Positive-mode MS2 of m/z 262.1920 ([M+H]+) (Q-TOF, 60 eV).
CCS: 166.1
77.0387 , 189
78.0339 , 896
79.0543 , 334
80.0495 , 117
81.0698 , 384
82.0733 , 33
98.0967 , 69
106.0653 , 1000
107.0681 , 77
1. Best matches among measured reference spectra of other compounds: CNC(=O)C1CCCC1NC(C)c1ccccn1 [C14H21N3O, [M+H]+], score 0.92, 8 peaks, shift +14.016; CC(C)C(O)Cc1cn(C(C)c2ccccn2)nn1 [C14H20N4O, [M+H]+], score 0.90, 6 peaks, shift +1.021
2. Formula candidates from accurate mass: C12H24FN3O2 (-2.0 ppm), C15H23N3O (+2.3 ppm), C14H28ClNO (-4.7 ppm), C8H20FN9 (+8.2 ppm); 5 CHNOPSFCl formulas within 10 ppm
3. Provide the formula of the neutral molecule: C15H23N3O
4. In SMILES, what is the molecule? CC(=O)NC1CCC(NC(C)c2ccccn2)CC1
